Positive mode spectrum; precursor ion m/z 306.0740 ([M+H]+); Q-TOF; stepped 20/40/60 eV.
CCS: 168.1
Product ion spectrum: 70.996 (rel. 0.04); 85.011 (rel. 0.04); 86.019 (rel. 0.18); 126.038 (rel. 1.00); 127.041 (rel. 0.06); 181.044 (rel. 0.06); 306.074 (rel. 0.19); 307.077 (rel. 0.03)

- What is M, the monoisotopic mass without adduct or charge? 305.0657
- Annotated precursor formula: C14H16N3OS2+
- Annotate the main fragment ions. 181.044 C8H9N2OS+, 126.038 C6H8NS+
- Assign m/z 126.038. C6H8NS+
- If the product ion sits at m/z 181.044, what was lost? C6H7NS
- What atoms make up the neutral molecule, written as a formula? C14H15N3OS2
- Count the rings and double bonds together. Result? 9
- Which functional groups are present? thiophene; thiazole; pyrimidine
- Deduced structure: Cc1nc(Cn2cnc3sc(C)c(C)c3c2=O)sc1C
